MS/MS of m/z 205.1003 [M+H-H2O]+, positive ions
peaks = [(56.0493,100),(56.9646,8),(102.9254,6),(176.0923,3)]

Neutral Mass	222.1038
Formula	C8H18N2O3S
Precursor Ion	C8H17N2O2S+
Fragments	56.0493 C3H6N+
Smiles	NC(CCS(=N)(=O)CCCC)C(=O)O
Name	l-buthionine sulfoximine
Instrument	Orbitrap ID-X
Collision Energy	NCE 60%
